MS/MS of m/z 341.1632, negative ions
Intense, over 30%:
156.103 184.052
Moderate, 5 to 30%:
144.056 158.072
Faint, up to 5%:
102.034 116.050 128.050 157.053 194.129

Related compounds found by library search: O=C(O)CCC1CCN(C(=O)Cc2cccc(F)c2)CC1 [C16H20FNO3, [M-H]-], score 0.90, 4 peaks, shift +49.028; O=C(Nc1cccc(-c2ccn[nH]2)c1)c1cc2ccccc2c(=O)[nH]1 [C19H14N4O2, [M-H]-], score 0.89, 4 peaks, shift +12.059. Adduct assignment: [M-H]-. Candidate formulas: C18H22N4O3 (+3.8 ppm), C14H28ClFN2O4 (-4.9 ppm), C15H26N4O3S (-6.1 ppm), C15H32ClO4P (-6.4 ppm); 46 CHNOPSFCl formulas within 10 ppm. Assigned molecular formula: C18H22N4O3. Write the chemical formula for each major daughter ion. 184.052 C10H6N3O-; 156.103 C8H14NO2-; 144.056 C8H6N3-. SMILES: c1cccc(-c2ncn(CC(=O)N3CCCC(CCC(=O)O)C3)n2)c1. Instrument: Bruker timsTOF Pro 2. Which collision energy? 40 eV. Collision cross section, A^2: 196.6.
